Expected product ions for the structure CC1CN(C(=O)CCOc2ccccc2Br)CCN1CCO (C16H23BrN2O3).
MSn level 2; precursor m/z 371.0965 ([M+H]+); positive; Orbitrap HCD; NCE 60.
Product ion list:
Strong, 30-100% at m/z 70.065 [C4H8N+] / 88.076 [C4H10NO+] / 124.076 [C7H10NO+] / 138.091 [C8H12NO+] / 142.086 [C7H12NO2+] / 145.133 [C7H17N2O+] / 184.960 [C7H6BrO+].
Medium, 5-30% at m/z 84.081 [C5H10N+].
